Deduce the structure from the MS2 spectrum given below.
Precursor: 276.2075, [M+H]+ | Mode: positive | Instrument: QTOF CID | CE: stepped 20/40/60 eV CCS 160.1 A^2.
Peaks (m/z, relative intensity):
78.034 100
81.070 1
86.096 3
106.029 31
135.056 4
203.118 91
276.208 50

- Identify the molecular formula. C16H25N3O
- Which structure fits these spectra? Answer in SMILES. CCN(CC)CC1CCN(C(=O)c2ccccn2)CC1
